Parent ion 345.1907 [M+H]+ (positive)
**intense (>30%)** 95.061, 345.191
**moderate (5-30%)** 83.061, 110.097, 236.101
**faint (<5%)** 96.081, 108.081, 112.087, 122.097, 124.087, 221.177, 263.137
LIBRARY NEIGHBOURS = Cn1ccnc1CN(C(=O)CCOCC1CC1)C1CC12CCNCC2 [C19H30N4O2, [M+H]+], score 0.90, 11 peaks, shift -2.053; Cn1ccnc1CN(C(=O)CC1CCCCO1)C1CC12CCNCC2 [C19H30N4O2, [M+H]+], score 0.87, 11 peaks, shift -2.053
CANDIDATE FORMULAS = C16H23F3N4O (+3.0 ppm), C16H31F3S2 (+4.3 ppm), C11H30ClN6O2P (-6.4 ppm); 43 CHNOPSFCl formulas within 10 ppm
FORMULA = C16H23F3N4O
SMILES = Cn1ccnc1CN(C(=O)CCC(F)(F)F)C1CC12CCNCC2
INSTRUMENT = Bruker timsTOF Pro 2
COLLISION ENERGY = 20/40/60 eV combined
CCS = 175.1
